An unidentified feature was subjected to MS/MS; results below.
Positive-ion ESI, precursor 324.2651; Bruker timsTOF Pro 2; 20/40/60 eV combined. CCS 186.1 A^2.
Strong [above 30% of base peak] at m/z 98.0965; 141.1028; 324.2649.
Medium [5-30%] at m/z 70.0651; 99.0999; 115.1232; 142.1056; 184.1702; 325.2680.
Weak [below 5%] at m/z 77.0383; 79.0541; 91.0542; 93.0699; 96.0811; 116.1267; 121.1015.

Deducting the [M+H]+ adduct from the precursor gives 324.2651 - 1.0073 = 323.2578 Da.
8 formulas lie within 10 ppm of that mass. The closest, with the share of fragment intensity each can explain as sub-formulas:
C18H33N3O2 +1.7 ppm, 84%
C11H30FN9O +6.5 ppm, 50%
C14H29N9 +10.0 ppm, 54%
Fragment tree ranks C18H33N3O2 first (+1.7 ppm, RDBE 4).
Candidate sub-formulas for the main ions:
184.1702 C11H22NO+, loss of C7H12N2O
141.1028 C7H13N2O+, loss of C11H21NO
121.1015 C9H13+, loss of C9H21N3O2
115.1232 C6H15N2+, loss of C12H19NO2
98.0965 C6H12N+, loss of C12H22N2O2
96.0811 C6H10N+, loss of C12H24N2O2
93.0699 C7H9+, loss of C11H25N3O2
79.0541 C6H7+, loss of C12H27N3O2
70.0651 C4H8N+, loss of C14H26N2O2
Candidate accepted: CCOC1CC(NC(=O)NC2CCN(C)CC2)C12CCCCC2, C18H33N3O2.
Exact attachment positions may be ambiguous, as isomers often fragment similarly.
